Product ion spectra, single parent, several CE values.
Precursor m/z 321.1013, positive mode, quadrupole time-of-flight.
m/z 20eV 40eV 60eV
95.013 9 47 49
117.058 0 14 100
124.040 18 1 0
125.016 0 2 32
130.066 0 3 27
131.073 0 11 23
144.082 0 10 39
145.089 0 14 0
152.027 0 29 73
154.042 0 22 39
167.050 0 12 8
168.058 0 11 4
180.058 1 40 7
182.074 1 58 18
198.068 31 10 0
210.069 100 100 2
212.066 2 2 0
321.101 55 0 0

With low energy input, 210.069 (C11H13ClNO+) is the prominent product ion; with high energy input, 117.058 (C8H7N+) is.
Ionization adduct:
[M+H]+
Major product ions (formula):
210.069 C11H13ClNO+, 198.068 C10H13ClNO+, 182.074 C10H13ClN+, 180.058 C10H11ClN+, 168.058 C9H11ClN+, 154.042 C8H9ClN+, 152.027 C8H7ClN+, 145.089 C10H11N+
Q: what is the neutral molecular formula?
C16H17ClN2O3
Annotated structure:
O=C(NCc1cc(Cl)ccc1N1CCOCC1)c1ccco1
